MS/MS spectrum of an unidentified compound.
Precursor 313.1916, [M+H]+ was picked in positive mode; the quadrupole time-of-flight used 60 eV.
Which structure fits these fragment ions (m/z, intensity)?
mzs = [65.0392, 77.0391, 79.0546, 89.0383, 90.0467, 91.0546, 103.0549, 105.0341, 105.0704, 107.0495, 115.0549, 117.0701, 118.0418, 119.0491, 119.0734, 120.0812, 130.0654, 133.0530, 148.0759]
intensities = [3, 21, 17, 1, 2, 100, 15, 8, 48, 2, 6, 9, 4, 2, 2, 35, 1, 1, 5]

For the [M+H]+ case the neutral comes to 313.1916 - 1.0073 = 312.1843 Da.
26 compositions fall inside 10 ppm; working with C19H24N2O2 (+1.7 ppm; RDBE 9).
Top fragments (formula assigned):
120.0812 C8H10N+, loss of C11H15NO2
117.0701 C9H9+, loss of C10H16N2O2
105.0704 C8H9+, loss of C11H16N2O2
103.0549 C8H7+, loss of C11H18N2O2
91.0546 C7H7+, loss of C12H18N2O2; benzyl/tropylium
79.0546 C6H7+, loss of C13H18N2O2
77.0391 C6H5+, loss of C13H20N2O2; phenyl
Structural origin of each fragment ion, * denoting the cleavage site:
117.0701 *CCC(*)c1ccccc1
105.0704 *CC(*)c1ccccc1
103.0549 *CC(*)c1ccccc1
79.0546 *c1ccccc1
In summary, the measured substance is CNC(=O)c1ccc(CN(C)C(CCO)c2ccccc2)cc1, of composition C19H24N2O2.
